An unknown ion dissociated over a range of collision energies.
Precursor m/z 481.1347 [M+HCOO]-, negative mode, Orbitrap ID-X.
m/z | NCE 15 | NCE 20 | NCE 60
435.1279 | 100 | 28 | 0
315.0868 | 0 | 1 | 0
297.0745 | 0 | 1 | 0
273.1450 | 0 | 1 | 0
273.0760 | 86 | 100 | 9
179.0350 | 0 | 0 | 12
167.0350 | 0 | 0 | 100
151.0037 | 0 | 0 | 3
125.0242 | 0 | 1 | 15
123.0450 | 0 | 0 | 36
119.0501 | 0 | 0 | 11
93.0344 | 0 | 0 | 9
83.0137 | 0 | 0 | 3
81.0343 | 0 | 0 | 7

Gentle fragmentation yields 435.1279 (C21H23O10-) as the main ion, while stronger fragmentation makes 167.0350 (C8H7O4-) the main ion.
What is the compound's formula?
C21H24O10
Structure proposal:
O=C(CCc1ccc(O)cc1)c1c(O)cc(O)cc1OC1OC(CO)C(O)C(O)C1O
So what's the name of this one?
Phlorizin
Natural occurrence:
Malus pumila, Malus domestica, Punica granatum and others
